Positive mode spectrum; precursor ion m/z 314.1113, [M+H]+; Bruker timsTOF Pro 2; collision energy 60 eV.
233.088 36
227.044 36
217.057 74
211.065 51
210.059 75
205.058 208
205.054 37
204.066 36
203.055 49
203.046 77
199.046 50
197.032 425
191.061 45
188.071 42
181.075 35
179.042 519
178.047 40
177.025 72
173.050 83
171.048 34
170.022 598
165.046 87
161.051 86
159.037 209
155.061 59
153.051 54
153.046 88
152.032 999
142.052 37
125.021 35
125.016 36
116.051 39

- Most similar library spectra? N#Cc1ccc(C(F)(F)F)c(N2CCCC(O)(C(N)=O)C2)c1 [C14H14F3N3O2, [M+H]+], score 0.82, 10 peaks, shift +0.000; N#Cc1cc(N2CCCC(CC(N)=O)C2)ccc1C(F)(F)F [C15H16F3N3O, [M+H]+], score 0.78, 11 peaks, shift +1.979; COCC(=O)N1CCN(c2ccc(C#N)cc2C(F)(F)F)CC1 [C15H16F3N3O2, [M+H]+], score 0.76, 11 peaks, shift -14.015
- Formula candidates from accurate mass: C14H14F3N3O2 (+0.7 ppm), C7H14F3N9S (-1.5 ppm), C13H25Cl2NOS (+2.0 ppm), C11H24ClN3OS2 (-2.9 ppm); 46 CHNOPSFCl formulas within 10 ppm
- Give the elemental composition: C14H14F3N3O2
- Which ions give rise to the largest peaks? 217.057 C12H7F2N2+, 199.046 C9H6F3N2+, 197.032 C9H4F3N2+, 177.025 C9H3F2N2+, 173.050 C10H6FN2+, 170.022 C8H3F3N+, 161.051 C9H6FN2+, 142.052 C9H6N2+
- The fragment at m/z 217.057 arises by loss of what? C2H8FNO2
- What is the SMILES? C(F)(F)(F)c1ccc(N2CCCC(O)(C(N)=O)C2)cc1C#N
- Common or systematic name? 1-[3-cyano-4-(trifluoromethyl)phenyl]-3-hydroxypiperidine-3-carboxamide
